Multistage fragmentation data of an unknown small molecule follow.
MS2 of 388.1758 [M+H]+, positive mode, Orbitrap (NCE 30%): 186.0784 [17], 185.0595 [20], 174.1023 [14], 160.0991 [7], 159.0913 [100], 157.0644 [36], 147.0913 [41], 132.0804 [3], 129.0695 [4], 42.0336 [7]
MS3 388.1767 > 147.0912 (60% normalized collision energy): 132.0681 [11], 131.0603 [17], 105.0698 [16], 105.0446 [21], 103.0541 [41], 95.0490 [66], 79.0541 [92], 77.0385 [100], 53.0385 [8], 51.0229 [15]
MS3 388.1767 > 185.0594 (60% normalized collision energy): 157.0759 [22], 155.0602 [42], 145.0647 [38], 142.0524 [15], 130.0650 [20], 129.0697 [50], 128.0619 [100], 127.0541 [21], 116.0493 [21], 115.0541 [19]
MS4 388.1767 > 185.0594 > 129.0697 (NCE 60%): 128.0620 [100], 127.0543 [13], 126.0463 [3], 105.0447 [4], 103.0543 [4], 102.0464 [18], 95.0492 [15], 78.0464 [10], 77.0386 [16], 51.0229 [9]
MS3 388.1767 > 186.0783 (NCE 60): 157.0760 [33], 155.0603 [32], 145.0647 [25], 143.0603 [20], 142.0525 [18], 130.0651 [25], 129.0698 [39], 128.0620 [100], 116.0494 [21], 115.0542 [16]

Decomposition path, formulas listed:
C22H22N5O2+ -(C10H13N5)-> C12H9O2+ -(C2O2)-> C10H9+
C22H22N5O2+ -(C13H14O2)-> C9H8N5+
Formula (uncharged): C22H21N5O2. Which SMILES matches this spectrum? Cc1ccc(-n2nnnc2CNC(=O)COc2ccc3ccccc3c2)cc1C.
